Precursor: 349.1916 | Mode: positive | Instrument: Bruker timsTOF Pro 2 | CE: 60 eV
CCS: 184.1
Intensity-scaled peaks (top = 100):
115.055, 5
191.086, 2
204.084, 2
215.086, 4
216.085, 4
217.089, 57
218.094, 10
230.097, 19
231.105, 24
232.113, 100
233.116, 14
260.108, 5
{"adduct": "[M+H]+", "formula": "C22H24N2O2", "smiles": "Cc1nc2ccccc2c(-c2ccccc2)c1CC(=O)N(C)C(C)CO"}
